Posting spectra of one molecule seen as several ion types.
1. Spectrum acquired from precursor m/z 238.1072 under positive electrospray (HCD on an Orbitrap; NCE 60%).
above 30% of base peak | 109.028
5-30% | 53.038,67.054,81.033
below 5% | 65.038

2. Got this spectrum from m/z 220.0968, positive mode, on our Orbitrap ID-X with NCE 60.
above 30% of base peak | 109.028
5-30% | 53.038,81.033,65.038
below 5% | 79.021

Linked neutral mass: 237.0999 from 238.1072 as [M+H]+; 237.1001 from 220.0968 as [M+H-H2O]+
Question: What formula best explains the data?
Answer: C12H15NO4
Question: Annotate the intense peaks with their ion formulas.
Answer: from the [M+H]+ precursor, 109.028 C6H5O2+; 81.033 C5H5O+; 67.054 C5H7+; 53.038 C4H5+
Question: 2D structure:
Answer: Cc1ccoc1C(=O)NC1CCC(C(=O)O)C1
